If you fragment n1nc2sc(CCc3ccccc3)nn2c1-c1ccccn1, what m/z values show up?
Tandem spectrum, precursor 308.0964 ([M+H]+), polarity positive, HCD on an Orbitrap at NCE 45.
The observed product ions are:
79.054 (11), 103.054 (11), 105.044 (39), 105.069 (100), 128.049 (7), 130.065 (17), 145.075 (6), 146.059 (11), 179.038 (3), 217.041 (8), 249.113 (6), 308.096 (20)
